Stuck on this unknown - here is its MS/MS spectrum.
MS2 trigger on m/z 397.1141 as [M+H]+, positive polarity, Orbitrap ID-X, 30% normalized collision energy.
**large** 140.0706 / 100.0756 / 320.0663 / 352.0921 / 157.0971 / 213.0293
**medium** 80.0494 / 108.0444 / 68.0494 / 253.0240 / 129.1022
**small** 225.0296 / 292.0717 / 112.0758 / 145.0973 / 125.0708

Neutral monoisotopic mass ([M+H]+): 397.1141 - 1.0073 = 396.1068 Da
Taking C17H18F2N4O3S from the 90 candidates at 5 ppm (+0.1 ppm error, RDBE 10).
Fragment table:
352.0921 C16H16F2N3O2S+, loss of formamide (or NH3 + CO) (CH3NO)
320.0663 C15H12F2N3OS+, loss of C2H7NO2
157.0971 C7H13N2O2+, loss of C10H6F2N2OS
140.0706 C7H10NO2+, loss of C10H9F2N3OS
100.0756 C5H10NO+, loss of C12H9F2N3O2S
Substructures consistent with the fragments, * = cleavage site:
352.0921 *C1CC(OC)CN1CC(=O)Nc1nc(-c2ccc(F)c(F)c2)cs1
320.0663 *C1CC(*)N(CC(=O)Nc2nc(-c3ccc(F)c(F)c3)cs2)C1
157.0971 *CN1CC(OC)CC1C(N)=O
100.0756 *C1CC(OC)CN1*
So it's COC1CC(C(N)=O)N(CC(=O)Nc2nc(-c3ccc(F)c(F)c3)cs2)C1, which fits C17H18F2N4O3S.
